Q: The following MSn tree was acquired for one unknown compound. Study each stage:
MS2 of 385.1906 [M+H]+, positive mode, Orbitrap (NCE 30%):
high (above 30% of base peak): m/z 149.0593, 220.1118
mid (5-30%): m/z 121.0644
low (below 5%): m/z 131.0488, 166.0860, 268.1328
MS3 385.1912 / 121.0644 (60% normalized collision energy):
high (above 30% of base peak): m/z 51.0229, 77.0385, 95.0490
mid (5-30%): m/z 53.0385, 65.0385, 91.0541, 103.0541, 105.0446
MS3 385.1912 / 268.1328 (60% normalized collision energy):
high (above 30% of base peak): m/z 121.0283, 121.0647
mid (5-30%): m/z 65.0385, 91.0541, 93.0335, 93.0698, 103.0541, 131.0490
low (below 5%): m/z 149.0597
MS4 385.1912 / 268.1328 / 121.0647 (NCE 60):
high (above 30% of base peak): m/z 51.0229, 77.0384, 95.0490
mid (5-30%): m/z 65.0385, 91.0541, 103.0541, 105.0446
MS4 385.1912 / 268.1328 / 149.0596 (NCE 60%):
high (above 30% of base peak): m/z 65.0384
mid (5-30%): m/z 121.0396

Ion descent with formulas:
C25H25N2O2+, minus C17H16N2O gives C8H9O+
C25H25N2O2+, minus C8H7N gives C17H18NO2+, minus C9H9NO gives C8H9O+
C25H25N2O2+, minus C8H7N gives C17H18NO2+, minus C8H9N gives C9H9O2+
{"formula": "C25H24N2O2", "smiles": "CCOc1ccccc1C(=O)NCC(c1ccccc1)c1c[nH]c2ccccc12"}
